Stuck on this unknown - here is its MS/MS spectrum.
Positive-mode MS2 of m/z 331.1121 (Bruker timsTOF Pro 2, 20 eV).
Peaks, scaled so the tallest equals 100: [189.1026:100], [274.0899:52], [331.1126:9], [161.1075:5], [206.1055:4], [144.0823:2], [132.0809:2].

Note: [M+H]+ assumed; M = 331.1121 - 1.0073 = 330.1048 Da.
73 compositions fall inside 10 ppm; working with C17H18N2O3S (+3.1 ppm; RDBE 10).
Top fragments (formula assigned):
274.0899 C15H16NO2S+, loss of C2H3NO
189.1026 C11H13N2O+, loss of C6H6O2S
161.1075 C10H13N2+, loss of C7H6O3S
Cleavage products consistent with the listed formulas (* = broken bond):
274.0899 *CC(*)Nc1cccc(CS(=O)(=O)c2ccccc2)c1
189.1026 *Cc1cccc(NC2CCNC2=O)c1
Our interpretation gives 3-({3-[(benzenesulfonyl)methyl]phenyl}amino)pyrrolidin-2-one (C17H18N2O3S): O=C1NCCC1Nc1cccc(CS(=O)(=O)c2ccccc2)c1
